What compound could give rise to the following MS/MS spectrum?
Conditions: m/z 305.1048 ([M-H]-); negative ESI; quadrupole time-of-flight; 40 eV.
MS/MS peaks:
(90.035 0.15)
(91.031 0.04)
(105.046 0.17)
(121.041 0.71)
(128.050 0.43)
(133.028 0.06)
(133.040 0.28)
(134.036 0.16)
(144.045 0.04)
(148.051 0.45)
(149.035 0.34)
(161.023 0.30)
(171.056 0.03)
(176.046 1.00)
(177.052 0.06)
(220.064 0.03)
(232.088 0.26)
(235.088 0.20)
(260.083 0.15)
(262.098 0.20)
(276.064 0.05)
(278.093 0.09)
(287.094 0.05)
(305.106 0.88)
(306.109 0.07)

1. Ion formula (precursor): C17H13N4O2-
2. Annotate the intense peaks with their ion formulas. 176.046 C8H6N3O2-, 149.035 C7H5N2O2-, 148.051 C7H6N3O-, 128.050 C9H6N-, 121.041 C6H5N2O-
3. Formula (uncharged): C17H14N4O2
4. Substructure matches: amide; benzene ring; pyridine; pyrimidine
5. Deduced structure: O=C(c1cncc2ccccc12)N1CCc2c(nc[nH]c2=O)C1
